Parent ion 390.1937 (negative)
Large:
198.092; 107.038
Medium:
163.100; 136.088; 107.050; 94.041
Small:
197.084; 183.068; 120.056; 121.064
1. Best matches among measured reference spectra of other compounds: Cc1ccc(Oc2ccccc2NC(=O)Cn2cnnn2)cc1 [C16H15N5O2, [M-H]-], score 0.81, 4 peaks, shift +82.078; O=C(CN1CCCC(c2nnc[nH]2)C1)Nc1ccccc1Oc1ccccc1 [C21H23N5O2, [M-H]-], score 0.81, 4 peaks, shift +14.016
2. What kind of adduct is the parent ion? [M-H]-
3. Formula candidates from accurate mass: C22H25N5O2 (+0.4 ppm), C18H34Cl2F3N (-2.7 ppm), C12H32ClFN7O2P (-4.6 ppm); 63 CHNOPSFCl formulas within 10 ppm
4. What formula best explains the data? C22H25N5O2
5. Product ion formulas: 198.092 C13H12NO-; 163.100 C8H11N4-; 136.088 C7H10N3-; 107.050 C7H7O-; 107.038 C4H3N4-; 94.041 C4H4N3-
6. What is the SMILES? Cc1ccc(Oc2ccccc2NC(=O)CN2CCCC(c3nnc[nH]3)C2)cc1
7. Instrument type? Bruker timsTOF Pro 2
8. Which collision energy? 60 eV
9. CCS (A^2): 191.3
